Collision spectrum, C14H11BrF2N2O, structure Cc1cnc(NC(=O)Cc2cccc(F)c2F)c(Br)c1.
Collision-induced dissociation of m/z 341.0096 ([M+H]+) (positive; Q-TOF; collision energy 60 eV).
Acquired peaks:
**strong, >30%** 107.061 [C6H7N2+] 108.068 [C6H8N2+] 127.036 [C7H5F2+]
**medium, 5-30%** 80.050 81.057 91.042 [C6H5N+] 186.987
CCS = 161.1
